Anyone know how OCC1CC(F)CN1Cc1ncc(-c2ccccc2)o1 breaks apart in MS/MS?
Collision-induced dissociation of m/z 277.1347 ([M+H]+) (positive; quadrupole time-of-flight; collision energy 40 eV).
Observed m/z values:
158.060/0.13|132.082/0.33|105.034/0.07|103.055/1.00|77.038/0.05
Ion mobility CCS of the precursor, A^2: 165.8
